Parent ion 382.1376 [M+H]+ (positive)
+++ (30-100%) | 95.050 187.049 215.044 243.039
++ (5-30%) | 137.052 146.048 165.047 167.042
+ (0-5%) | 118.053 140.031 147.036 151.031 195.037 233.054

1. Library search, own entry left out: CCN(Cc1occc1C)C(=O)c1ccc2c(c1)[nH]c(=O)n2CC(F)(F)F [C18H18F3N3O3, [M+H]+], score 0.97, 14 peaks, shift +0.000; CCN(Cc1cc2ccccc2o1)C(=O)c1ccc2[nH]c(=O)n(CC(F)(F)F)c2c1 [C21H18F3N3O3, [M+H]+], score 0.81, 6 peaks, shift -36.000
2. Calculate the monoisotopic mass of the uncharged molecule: 381.1300
3. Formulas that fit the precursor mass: C13H24FN5O3S2 (-0.4 ppm), C18H18F3N3O3 (+0.8 ppm), C22H21FNO2P (+2.4 ppm), C14H22F3N5S2 (+9.1 ppm); 115 CHNOPSFCl formulas within 10 ppm
4. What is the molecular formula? C18H18F3N3O3
5. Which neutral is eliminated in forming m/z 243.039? C8H13NO
6. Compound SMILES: CCN(Cc1occc1C)C(=O)c1ccc2[nH]c(=O)n(CC(F)(F)F)c2c1
7. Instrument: Bruker timsTOF Pro 2
8. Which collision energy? 60 eV
9. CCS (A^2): 184.5
